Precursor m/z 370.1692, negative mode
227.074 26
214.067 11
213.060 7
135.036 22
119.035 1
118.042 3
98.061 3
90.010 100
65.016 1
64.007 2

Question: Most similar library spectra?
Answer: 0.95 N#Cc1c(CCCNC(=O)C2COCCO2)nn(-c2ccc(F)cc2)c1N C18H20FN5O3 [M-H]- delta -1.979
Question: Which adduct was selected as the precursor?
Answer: [M-H]-
Question: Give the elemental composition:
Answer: C19H22FN5O2
Question: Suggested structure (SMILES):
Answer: CC1(C(=O)NCCCc2nn(-c3ccc(F)cc3)c(N)c2C#N)CCCO1
Question: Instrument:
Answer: Bruker timsTOF Pro 2
Question: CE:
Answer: 60 eV
Question: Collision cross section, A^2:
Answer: 184.3
